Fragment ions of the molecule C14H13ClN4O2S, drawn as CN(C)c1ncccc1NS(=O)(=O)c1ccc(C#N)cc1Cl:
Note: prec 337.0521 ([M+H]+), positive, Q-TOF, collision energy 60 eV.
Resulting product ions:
80.0497 : 140 | 81.0573 : 87 | 93.0448 : 40 | 94.0529 : 58 | 95.0603 : 29 | 107.0607 : 136 | 108.0684 : 999 | 122.0720 : 115
